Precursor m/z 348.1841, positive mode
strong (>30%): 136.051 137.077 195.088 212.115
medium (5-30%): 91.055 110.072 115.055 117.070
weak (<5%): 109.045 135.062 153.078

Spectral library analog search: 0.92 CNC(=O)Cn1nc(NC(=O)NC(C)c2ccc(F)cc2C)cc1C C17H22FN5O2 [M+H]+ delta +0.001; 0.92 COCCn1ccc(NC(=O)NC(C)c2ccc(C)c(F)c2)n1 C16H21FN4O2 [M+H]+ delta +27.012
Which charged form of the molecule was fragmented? [M+H]+
Anyone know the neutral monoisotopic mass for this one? 347.1758
What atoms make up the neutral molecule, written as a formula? C17H22FN5O2
Groups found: amide; urea; benzene ring; pyrazole; aryl fluoride
2D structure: CNC(=O)Cn1nc(NC(=O)NC(C)c2ccc(C)c(F)c2)cc1C
Identity: 2-[3-({[(1R)-1-(3-fluoro-4-methylphenyl)ethyl]carbamoyl}amino)-5-methyl-1H-pyrazol-1-yl]-N-methylacetamide
Which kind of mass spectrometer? Bruker timsTOF Pro 2
Which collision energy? 20/40/60 eV combined
Collision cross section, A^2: 187.9
